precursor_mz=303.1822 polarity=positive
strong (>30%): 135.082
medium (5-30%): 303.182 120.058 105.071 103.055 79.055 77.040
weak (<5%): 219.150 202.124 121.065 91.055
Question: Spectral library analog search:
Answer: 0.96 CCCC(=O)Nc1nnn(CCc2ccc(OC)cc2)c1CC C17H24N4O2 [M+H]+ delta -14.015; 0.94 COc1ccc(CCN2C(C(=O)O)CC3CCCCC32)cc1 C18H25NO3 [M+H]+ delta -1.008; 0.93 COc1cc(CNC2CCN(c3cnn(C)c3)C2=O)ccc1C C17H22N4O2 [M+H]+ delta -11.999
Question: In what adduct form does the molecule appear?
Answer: [M+H]+
Question: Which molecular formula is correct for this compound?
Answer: C16H22N4O2
Question: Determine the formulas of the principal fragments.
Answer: 135.082 C9H11O+; 121.065 C8H9O+; 120.058 C6H6N3+; 105.071 C8H9+; 103.055 C8H7+; 91.055 C7H7+; 79.055 C6H7+; 77.040 C6H5+
Question: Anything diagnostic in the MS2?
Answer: 121.065 = methoxybenzyl, 91.055 = benzyl/tropylium, 77.040 = phenyl
Question: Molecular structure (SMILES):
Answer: CCC(=O)Nc1nnn(CCc2ccc(OC)cc2)c1CC
Question: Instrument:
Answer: Bruker timsTOF Pro 2
Question: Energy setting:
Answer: 20/40/60 eV combined
Question: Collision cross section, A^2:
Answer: 172.1
